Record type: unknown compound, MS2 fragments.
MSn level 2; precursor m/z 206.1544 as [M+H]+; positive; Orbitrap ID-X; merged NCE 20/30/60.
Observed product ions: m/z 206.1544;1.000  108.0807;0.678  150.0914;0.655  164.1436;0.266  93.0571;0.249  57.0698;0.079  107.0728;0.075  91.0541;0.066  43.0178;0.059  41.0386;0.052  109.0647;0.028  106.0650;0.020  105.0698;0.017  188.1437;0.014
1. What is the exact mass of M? 205.1467
2. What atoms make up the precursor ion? C13H20NO+
3. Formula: C13H19NO
4. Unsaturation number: 5
5. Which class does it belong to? Anilides
6. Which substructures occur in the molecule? amide; benzene ring
7. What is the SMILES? CCCCc1ccc(NC(C)=O)c(C)c1
